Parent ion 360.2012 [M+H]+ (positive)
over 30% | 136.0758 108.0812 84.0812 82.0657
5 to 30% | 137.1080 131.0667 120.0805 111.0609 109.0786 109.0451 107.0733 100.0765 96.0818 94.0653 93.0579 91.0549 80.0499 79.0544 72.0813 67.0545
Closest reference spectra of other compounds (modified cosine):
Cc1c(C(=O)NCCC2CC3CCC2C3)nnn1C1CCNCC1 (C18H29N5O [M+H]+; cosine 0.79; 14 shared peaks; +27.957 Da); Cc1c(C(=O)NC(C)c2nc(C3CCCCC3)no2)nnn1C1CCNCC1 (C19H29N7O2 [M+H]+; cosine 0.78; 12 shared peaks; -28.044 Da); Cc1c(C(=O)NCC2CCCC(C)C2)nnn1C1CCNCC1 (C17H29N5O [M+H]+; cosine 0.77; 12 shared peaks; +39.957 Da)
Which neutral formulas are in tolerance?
C18H28ClF2N3 (-0.2 ppm), C16H24F3N5O (+1.7 ppm), C13H25N7O5 (+6.1 ppm), C16H29F4NOS (+9.3 ppm), C16H30N3O4P (-9.7 ppm); 43 CHNOPSFCl formulas within 10 ppm
Give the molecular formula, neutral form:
C16H24F3N5O
Parent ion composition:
C16H25F3N5O+
Fragmentation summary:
108.0812 C7H10N+, 84.0812 C5H10N+, 82.0657 C5H8N+
Compound:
5-methyl-1-(piperidin-4-yl)-N-[2-(trifluoromethyl)cyclohexyl]-1H-1,2,3-triazole-4-carboxamide
Identify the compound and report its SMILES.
Cc1c(C(=O)NC2CCCCC2C(F)(F)F)nnn1C1CCNCC1
Which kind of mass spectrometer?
Bruker timsTOF Pro 2
Which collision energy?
60 eV
CCS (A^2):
194.4
